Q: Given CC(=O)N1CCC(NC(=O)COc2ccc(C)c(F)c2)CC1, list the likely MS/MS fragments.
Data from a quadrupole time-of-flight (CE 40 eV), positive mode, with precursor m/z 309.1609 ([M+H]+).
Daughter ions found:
> 30 %: 84.0812 [C5H10N+] | 5–30 %: 82.0656 [C5H8N+]; 109.0452 [C7H6F+]; 111.0607 [C7H8F+]; 126.0917 [C7H12NO+]; 139.0559 [C8H8FO+]; 267.1513 [C14H20FN2O2+] | ≤ 5 %: 83.0735 [C5H9N+]; 125.0833 [C7H11NO+]; 127.0559 [C7H8FO+]; 250.1249 [C14H17FNO2+]
CCS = 174.3
